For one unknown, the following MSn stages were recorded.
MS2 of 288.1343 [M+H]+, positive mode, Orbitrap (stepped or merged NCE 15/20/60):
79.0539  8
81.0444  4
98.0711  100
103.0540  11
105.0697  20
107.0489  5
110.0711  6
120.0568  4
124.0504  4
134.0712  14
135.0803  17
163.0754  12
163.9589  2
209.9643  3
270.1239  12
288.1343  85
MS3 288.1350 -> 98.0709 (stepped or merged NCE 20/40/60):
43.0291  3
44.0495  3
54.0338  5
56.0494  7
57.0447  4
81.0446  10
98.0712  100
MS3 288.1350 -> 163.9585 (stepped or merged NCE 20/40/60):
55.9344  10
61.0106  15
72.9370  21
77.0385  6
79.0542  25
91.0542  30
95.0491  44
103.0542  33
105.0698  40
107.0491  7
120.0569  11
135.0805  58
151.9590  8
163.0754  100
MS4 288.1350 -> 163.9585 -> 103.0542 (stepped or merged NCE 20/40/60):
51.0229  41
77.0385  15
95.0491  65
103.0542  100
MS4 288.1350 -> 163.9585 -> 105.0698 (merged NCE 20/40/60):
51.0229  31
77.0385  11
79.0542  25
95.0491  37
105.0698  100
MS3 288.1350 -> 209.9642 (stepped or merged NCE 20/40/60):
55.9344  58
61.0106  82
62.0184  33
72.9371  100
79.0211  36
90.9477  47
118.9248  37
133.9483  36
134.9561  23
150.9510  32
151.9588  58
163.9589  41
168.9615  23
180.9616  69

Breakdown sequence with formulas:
C15H18N3O3+ -(C11H10O3)-> C4H8N3+
Question: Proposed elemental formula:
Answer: C15H17N3O3
Question: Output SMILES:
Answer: COc1ccc2c(c1)CC(C(=O)Nc1cc(C)[nH]n1)CO2
